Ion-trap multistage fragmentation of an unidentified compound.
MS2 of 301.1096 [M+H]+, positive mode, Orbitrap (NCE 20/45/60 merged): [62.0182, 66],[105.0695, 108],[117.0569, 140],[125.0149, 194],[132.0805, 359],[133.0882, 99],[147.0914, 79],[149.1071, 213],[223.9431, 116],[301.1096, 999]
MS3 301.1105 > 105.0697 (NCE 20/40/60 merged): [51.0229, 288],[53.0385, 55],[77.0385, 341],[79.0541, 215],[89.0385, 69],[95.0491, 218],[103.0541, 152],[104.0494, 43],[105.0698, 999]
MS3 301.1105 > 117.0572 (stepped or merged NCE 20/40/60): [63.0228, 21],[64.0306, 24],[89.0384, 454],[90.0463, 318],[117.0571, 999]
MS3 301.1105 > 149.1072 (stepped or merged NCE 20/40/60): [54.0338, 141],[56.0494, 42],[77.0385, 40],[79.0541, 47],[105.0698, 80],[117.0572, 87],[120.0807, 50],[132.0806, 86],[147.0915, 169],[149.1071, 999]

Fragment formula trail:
C17H18ClN2O+ -(C9H11ClNO)-> C8H7N+
C17H18ClN2O+ -(C8H5ClO)-> C9H13N2+
FORMULA: C17H17ClN2O
SMILES: c1ncc(CNC(=O)Cc2ccc(Cl)cc2)cc1C1CC1
